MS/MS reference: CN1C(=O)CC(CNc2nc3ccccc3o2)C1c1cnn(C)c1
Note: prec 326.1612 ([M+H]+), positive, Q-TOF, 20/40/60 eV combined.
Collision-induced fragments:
326.1615 [28%] [C17H20N5O2+] 295.1196 [11%] [C16H15N4O2+] 192.1139 [63%] [C10H14N3O+] 180.1140 [62%] [C9H14N3O+] 161.0717 [21%] [C9H9N2O+] 149.0718 [21%] [C8H9N2O+] 147.0563 [100%] [C8H7N2O+] 135.0924 [11%] [C8H11N2+] 133.0770 [18%] [C8H9N2+] 121.0768 [33%] [C7H9N2+] 110.0610 [20%] [C6H8NO+] 95.0611 [15%] [C5H7N2+]
Collision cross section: 178.0
